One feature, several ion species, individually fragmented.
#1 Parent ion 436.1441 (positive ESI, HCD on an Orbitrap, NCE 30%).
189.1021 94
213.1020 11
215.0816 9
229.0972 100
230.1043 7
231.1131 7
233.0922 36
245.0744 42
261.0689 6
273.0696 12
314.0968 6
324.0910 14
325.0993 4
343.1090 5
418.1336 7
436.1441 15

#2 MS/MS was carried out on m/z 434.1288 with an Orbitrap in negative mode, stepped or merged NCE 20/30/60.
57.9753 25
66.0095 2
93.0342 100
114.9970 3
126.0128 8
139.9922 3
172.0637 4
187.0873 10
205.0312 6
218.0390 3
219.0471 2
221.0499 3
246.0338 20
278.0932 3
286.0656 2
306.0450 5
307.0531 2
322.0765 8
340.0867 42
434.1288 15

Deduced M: 435.1368 from 436.1441 as [M+H]+; 435.1361 from 434.1288 as [M-H]-.
{"formula": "C22H21N5O3S", "fragments": "from the [M+H]+ precursor, 324.0910 C16H14N5OS+; 245.0744 C13H13N2OS+; 229.0972 C13H13N2O2+; 213.1020 C13H13N2O+; 189.1021 C11H13N2O+", "smiles": "Cc1c(C(=O)CSc2n[nH]c(COc3ccccc3)n2)c(=O)n(-c2ccccc2)n1C"}
